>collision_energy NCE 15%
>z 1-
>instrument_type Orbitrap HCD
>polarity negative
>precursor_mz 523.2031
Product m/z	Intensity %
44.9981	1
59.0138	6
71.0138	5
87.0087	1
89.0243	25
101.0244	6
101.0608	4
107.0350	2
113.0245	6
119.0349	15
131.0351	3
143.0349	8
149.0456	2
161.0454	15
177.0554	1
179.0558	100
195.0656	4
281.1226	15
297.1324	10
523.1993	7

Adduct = [M+HCOO]-
Precursor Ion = C22H35O14-
Formula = C21H34O12
Rdbe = 5
Groups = ester, alcohol, glycoside
Smiles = CC(C)CC(=O)OC1OC=C(COC2OC(CO)C(O)C(O)C2O)C2CC(O)C(O)(CO)C12
Name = Kanokoside B
